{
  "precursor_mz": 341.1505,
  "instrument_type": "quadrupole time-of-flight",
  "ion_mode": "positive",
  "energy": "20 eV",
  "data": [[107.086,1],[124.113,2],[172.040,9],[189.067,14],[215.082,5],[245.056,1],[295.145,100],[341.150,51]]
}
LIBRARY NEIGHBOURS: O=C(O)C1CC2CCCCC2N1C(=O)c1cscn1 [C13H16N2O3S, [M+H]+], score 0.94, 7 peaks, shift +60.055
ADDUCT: [M+H]+
FORMULA: C19H20N2O4
FRAGMENTS: 295.145 C18H19N2O2+; 215.082 C12H11N2O2+; 189.067 C10H9N2O2+; 172.040 C10H6NO2+
GROUPS: carboxylic acid, amide, benzene ring, pyrrolidine
SMILES: O=C(O)C1CC2CCCCC2N1C(=O)c1coc(-c2ccccc2)n1
